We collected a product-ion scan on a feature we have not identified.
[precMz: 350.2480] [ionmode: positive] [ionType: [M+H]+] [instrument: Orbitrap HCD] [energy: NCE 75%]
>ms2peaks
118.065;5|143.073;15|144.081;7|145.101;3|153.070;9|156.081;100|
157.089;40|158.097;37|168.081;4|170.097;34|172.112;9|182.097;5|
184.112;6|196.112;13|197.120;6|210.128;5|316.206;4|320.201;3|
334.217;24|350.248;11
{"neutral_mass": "349.2406", "precursor_ion": "C24H32NO+", "fragments": "334.217 C23H28NO+; 196.112 C14H14N+; 170.097 C12H12N+; 158.097 C11H12N+; 157.089 C11H11N+; 156.081 C11H10N+; 153.070 C12H9+; 143.073 C10H9N+", "formula": "C24H31NO", "rdbe": "10", "class": "Androstane steroids", "groups": "alcohol; pyridine; steroid-type tetracycle", "smiles": "C1CC2(C)C(c3cccnc3)=CCC2C2CC=C3CC(O)CCC3(C)C12", "name": "Abiraterone"}
